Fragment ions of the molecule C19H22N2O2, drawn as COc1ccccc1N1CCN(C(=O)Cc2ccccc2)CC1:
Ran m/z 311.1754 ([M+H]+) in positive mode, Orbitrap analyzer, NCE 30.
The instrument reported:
91.0541 , 0.190 "C7H7+" | 150.0914 , 0.169 "C9H12NO+" | 162.0915 , 0.027 "C10H12NO+" | 188.1073 , 0.342 "C12H14NO+" | 191.1183 , 0.042 "C11H15N2O+"
193.1339 , 1.000 "C11H17N2O+" | 268.1343 , 0.199 "C17H18NO2+" | 311.1768 , 0.074 "C19H23N2O2+"
